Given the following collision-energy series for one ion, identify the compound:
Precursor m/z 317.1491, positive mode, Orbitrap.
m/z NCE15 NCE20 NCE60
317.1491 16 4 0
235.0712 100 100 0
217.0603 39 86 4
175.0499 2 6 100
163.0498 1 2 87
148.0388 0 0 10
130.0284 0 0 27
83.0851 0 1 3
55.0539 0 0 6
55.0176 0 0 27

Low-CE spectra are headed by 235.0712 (C11H11N2O4+); high-CE spectra are headed by 175.0499 (C9H7N2O2+).
1. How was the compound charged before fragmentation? [M+H]+
2. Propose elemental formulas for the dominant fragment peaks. 235.0712 C11H11N2O4+, 217.0603 C11H9N2O3+, 175.0499 C9H7N2O2+, 163.0498 C8H7N2O2+, 55.0176 C3H3O+
3. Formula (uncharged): C17H20N2O4
4. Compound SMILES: O=C(CCn1[nH]c(=O)c2ccccc2c1=O)OC1CCCCC1
5. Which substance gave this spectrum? cyclohexyl 3-(1,4-dioxo-3H-phthalazin-2-yl)propanoate
